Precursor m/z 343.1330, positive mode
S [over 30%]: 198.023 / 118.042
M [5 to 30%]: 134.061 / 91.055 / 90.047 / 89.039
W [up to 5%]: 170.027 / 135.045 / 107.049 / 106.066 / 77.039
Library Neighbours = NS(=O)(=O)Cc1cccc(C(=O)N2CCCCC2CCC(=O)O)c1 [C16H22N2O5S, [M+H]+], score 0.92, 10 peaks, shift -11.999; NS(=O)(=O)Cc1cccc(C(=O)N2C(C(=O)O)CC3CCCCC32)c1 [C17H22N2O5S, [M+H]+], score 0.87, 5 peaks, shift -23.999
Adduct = [M+H]+
Formula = C15H22N2O5S
Groups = amide; methoxy; sulfonamide; benzene ring; morpholine
Smiles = COCC1CN(C(=O)c2cccc(CS(N)(=O)=O)c2)CC(C)O1
Name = {3-[2-(methoxymethyl)-6-methylmorpholine-4-carbonyl]phenyl}methanesulfonamide
Instrument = Bruker timsTOF Pro 2
Collision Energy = 40 eV
Ccs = 175.2
